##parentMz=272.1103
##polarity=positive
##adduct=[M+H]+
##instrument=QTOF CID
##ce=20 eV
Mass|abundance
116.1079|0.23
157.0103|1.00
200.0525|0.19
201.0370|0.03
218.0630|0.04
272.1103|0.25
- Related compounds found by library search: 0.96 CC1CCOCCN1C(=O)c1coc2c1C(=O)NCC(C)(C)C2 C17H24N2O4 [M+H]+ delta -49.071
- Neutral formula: C13H15F2NO3
- Which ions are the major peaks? 218.0630 C9H10F2NO3+; 200.0525 C9H8F2NO2+; 157.0103 C7H3F2O2+; 116.1079 C6H14NO+
- what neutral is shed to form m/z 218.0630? C4H6
- Number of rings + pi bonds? 6
- Structure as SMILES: CC1CCOCCN1C(=O)c1cc(F)c(O)c(F)c1
